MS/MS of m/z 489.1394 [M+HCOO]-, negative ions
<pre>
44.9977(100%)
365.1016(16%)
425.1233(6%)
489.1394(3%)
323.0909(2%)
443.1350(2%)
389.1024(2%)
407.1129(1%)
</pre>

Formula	C24H25FO5S
Class	Organic oxygen compounds > Organooxygen compounds > Carbohydrates and carbohydrate conjugates
Smiles	Cc1ccc(C2OC(CO)C(O)C(O)C2O)cc1Cc1ccc(-c2ccc(F)cc2)s1
Name	Canagliflozin
Instrument	Orbitrap ID-X
Collision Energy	20% (normalized)
